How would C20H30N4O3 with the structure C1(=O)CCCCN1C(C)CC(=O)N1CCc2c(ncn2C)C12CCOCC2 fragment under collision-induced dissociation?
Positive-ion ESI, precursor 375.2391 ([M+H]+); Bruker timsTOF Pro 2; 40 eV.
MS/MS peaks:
strong, over 30%: m/z 345.2303 [C19H29N4O2+]; 276.1717 [C15H22N3O2+]; 258.1610 [C15H20N3O+]; 246.1612 [C14H20N3O+]; 173.1084 [C11H13N2+]; 168.1029 [C9H14NO2+]; 161.1084 [C10H13N2+]; 126.0922 [C7H12NO+]; 100.0767 [C5H10NO+]
medium, 5 to 30%: m/z 375.2418 [C20H31N4O3+]; 357.2302 [C20H29N4O2+]; 191.1198 [C11H15N2O+]
CCS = 187.5
